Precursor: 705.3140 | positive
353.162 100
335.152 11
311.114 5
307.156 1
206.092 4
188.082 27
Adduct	[2M+H]+
Formula	C19H20N4O3
Smiles	CC(C)n1ncc2cc(C(=O)NCC(C(=O)O)c3ccccc3)cnc21
Instrument	Bruker timsTOF Pro 2
Collision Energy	40 eV
Ccs	268.5
